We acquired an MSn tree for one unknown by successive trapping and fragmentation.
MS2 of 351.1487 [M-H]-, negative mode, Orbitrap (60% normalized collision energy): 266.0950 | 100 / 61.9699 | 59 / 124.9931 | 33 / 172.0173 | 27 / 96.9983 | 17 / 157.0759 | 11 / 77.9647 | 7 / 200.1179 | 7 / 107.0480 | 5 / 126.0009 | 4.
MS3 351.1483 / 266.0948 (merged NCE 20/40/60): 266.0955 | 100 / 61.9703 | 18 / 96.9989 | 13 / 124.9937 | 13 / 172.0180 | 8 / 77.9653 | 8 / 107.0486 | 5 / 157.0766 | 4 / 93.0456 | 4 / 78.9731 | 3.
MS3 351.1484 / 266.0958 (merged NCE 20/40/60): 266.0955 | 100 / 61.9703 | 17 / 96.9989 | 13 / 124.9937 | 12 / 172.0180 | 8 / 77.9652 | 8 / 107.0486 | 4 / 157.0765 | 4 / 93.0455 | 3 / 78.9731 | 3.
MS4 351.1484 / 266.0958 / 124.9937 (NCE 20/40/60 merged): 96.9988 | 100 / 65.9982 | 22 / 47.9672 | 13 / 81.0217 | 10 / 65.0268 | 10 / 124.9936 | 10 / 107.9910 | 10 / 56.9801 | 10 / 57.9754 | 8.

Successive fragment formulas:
C16H23N4O3S-, minus C4H7NO gives C12H16N3O2S-, minus C7H13N2O gives C5H3NOS-
Q: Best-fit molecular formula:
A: C16H24N4O3S
Q: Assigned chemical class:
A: Prenol lipids / Monoterpenoids
Q: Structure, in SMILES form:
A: CC(C)NC(=O)NS(=O)(=O)c1cnccc1NC1CC2CCC1C2
